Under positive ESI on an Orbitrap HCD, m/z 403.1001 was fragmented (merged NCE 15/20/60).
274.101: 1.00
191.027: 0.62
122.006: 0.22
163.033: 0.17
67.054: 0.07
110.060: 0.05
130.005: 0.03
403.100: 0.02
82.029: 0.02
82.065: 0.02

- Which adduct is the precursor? [M+H]+
- From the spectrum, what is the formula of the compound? C19H19ClN4O2S
- Can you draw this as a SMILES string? Cn1nc(-c2cccs2)cc1C(=O)N1CCCC(Oc2ccncc2Cl)C1
